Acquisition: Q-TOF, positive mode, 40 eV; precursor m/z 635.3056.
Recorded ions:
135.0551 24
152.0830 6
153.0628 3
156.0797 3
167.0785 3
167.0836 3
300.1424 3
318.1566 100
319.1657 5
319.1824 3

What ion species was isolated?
[2M+H]+
Which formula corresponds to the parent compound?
C15H19N5O3
Candidate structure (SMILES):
C1CCn2nc(C(=O)NC3COCC3Oc3cnn(C)c3)cc21
